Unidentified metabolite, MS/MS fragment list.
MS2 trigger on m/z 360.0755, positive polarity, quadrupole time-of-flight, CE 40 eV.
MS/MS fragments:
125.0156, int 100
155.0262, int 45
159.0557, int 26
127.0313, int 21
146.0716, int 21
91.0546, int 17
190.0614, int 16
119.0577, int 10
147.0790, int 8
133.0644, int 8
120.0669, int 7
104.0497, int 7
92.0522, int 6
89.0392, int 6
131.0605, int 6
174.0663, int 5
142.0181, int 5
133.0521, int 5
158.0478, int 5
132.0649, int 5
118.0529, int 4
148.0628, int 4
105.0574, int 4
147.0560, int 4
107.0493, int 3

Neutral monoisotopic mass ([M+H]+): 360.0755 - 1.0073 = 359.0682 Da
Of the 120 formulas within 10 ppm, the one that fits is C17H14ClN3O4 (+2.6 ppm, RDBE 12).
Interpretation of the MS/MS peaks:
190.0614 C9H8N3O2+, loss of C8H7ClO2
155.0262 C8H8ClO+, loss of C9H7N3O3
127.0313 C7H8Cl+, loss of C10H7N3O4
125.0156 C7H6Cl+, loss of C10H9N3O4; chlorobenzyl
91.0546 C7H7+, loss of C10H8ClN3O4
Q: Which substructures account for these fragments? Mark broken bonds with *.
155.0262 *COc1cccc(Cl)c1C
127.0313 *c1cccc(Cl)c1C
125.0156 *c1cccc(Cl)c1C
91.0546 *c1cccc(*)c1C
Structure: Cc1c(Cl)cccc1OCC(=O)Nc1cccc(-c2noc(=O)[nH]2)c1 (C17H14ClN3O4).
